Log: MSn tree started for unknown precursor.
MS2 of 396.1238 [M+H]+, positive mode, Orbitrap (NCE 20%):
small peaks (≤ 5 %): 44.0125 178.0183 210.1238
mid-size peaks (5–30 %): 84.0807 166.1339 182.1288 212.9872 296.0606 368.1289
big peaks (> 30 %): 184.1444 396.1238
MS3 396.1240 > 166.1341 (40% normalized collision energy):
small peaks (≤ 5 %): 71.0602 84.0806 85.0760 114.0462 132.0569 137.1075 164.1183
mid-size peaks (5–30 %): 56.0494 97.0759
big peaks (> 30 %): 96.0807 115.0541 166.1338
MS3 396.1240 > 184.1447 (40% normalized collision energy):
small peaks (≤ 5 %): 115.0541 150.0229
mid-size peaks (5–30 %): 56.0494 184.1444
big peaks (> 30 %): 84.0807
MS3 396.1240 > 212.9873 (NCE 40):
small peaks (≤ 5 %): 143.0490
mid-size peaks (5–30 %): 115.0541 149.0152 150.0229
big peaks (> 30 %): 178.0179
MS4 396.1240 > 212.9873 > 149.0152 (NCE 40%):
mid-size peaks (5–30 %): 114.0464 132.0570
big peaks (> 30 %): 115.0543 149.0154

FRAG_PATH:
C19H24Cl2N3O2+ -(C10H8Cl2O2)-> C9H16N3+
C19H24Cl2N3O2+ -(C10H6Cl2O)-> C9H18N3O+
C19H24Cl2N3O2+ -(C9H17N3O)-> C10H7Cl2O+ -(CHClO)-> C9H6Cl+
1. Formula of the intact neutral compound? C19H23Cl2N3O2
2. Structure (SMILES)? O=C(C1CC1c1ccc(Cl)cc1Cl)N1CCCC(N2CCNCC2=O)C1
